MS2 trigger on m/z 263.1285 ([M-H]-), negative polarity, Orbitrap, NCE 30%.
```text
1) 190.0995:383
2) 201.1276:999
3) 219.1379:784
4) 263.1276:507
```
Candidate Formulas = C15H20O4 (-1.4 ppm), C8H20N6O2S (-4.0 ppm), C8H17FN6O3 (+4.4 ppm); 7 CHNOPSFCl formulas within 5 ppm
Formula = C15H20O4
Fragments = 219.1379 C14H19O2-, 201.1276 C14H17O-, 190.0995 C12H14O2-
Class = Lipids and lipid-like molecules > Prenol lipids > Terpene lactones
Np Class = Terpenoids > Sesquiterpenoids > Eudesmane sesquiterpenoids
Smiles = C=C1C(=O)OC2C1C(O)CC1(C)C(O)CC=C(C)C21
Reported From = Anthemis carpatica
